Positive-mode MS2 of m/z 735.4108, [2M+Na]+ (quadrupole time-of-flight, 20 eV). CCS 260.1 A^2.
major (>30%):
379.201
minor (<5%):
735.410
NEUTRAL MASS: 356.2100
FORMULA: C21H28N2O3
PRECURSOR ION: C42H56N4NaO6+
